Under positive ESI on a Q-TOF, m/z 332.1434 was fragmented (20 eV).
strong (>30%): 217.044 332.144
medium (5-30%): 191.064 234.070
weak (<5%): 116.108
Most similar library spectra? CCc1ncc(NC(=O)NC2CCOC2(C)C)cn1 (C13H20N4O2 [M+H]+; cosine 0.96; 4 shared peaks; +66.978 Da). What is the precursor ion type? [M+H]+. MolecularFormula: C17H21N3O2S. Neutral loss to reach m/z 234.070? C6H10O. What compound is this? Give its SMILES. Cc1cc(-c2ncccc2NC(=O)NC2(CO)CCCC2)cs1. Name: 3-[1-(hydroxymethyl)cyclopentyl]-1-[2-(5-methylthiophen-3-yl)pyridin-3-yl]urea.
